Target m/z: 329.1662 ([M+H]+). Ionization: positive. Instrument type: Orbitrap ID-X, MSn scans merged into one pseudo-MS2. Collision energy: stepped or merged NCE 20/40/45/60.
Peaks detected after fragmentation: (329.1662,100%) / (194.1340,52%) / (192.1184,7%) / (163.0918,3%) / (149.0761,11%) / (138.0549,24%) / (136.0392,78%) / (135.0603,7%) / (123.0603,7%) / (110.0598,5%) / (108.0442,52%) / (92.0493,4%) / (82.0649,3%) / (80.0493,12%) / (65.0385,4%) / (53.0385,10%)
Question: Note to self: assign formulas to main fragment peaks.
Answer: 194.1340 C12H17FN+, 149.0761 C10H10F+, 138.0549 C7H8NO2+, 136.0392 C7H6NO2+, 123.0603 C8H8F+, 108.0442 C6H6NO+, 80.0493 C5H6N+, 53.0385 C4H5+
Question: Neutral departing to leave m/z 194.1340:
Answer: C7H5NO2
Question: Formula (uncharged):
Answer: C19H21FN2O2
Question: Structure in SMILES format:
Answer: Cc1cc(=O)[nH]cc1C(=O)N1CCCC(c2ccc(F)cc2)CC1
